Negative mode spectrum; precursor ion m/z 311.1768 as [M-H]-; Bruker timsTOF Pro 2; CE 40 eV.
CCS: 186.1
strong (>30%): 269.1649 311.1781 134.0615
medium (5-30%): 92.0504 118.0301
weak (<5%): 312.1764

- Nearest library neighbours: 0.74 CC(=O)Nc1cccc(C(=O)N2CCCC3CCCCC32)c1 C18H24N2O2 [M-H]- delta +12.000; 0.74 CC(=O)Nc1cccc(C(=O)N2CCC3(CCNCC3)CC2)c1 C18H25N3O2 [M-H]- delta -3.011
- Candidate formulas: C19H24N2O2 (+1.0 ppm), C13H29ClN2O4 (+8.0 ppm), C15H30ClFO3 (-8.6 ppm); 26 CHNOPSFCl formulas within 10 ppm
- Composition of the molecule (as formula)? C19H24N2O2
- Ion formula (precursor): C19H23N2O2-
- What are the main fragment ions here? 269.1649 C17H21N2O-; 134.0615 C8H8NO-; 118.0301 C7H4NO-; 92.0504 C6H6N-
- Parent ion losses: C2H2O (ketene) to 269.1649
- Degree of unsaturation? 9
- Predicted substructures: amide; benzene ring
- Give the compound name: N-(adamantan-1-yl)-3-acetamidobenzamide
- Best-matching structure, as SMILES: CC(=O)Nc1cccc(C(=O)NC23CC4CC(CC(C4)C2)C3)c1
